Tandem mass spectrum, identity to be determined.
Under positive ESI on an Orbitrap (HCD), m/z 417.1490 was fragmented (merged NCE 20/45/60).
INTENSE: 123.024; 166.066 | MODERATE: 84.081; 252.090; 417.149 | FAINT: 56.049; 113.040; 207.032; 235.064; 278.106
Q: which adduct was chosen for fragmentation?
[M+H]+
Mass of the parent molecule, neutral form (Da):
416.1415
Main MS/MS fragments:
252.090 C12H15ClN3O+, 166.066 C9H9FNO+, 123.024 C7H4FO+
Q: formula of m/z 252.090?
C12H15ClN3O+
Deduce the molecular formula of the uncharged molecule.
C21H22ClFN4O2
Proposed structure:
c1(=O)[nH]c2cc(Cl)ccc2n1C1CCN(CCNC(=O)c2ccc(F)cc2)CC1
What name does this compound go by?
Halopemide
